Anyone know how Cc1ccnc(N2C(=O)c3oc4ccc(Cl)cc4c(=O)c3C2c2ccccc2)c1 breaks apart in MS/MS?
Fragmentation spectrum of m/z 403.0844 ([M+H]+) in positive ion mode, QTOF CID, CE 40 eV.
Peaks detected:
403.0858=463 <C23H16ClN2O3+>
385.0752=32 <C23H14ClN2O2+>
375.0909=657 <C22H16ClN2O2+>
359.0947=58 <C22H16ClN2O+>
347.0956=41 <C21H16ClN2O+>
325.0386=447
297.0436=999 <C16H10ClN2O2+>
296.0261=31
295.0167=97 <C17H8ClO3+>
269.0377=137
267.0228=222 <C16H8ClO2+>
249.1031=202 <C16H13N2O+>
234.0687=164
221.1087=181
220.0996=44
208.1000=41 <C14H12N2+>
195.0926=79
171.0560=133
135.0561=278 <C7H7N2O+>
92.0498=155 <C6H6N+>
